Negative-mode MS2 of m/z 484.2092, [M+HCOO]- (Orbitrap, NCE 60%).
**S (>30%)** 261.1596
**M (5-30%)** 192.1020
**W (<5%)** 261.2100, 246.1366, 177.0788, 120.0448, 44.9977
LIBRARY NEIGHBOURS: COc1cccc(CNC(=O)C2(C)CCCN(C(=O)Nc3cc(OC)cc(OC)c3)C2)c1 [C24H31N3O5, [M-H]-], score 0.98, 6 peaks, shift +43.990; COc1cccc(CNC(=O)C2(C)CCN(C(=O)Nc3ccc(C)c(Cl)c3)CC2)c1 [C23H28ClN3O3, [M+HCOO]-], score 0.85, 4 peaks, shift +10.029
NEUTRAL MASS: 439.2107
FORMULA: C24H29N3O5
GROUPS: amide; methoxy; urea; benzene ring; piperidine
SMILES: COc1cccc(CNC(=O)C2(C)CCCN(C(=O)Nc3ccc4c(c3)OCCO4)C2)c1
NAME: N1-(2,3-DIHYDRO-1,4-BENZODIOXIN-6-YL)-N3-[(3-METHOXYPHENYL)METHYL]-3-METHYLPIPERIDINE-1,3-DICARBOXAMIDE
